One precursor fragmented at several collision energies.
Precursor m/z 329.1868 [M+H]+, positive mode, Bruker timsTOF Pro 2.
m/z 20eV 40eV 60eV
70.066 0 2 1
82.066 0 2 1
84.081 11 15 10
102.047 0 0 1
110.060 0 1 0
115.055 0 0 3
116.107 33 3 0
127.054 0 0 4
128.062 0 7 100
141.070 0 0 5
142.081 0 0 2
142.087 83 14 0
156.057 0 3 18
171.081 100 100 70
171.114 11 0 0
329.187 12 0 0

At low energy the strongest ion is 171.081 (C12H11O+), but at high energy 128.062 (C10H8+) outgrows it.
fragments: 171.114 C8H15N2O2+; 171.081 C12H11O+; 156.057 C11H8O+; 142.087 C7H12NO2+; 128.062 C10H8+; 116.107 C6H14NO+; 84.081 C5H10N+
formula: C19H24N2O3
smiles: COc1ccc2cc(CNC(=O)N3CCCC(OC)C3)ccc2c1
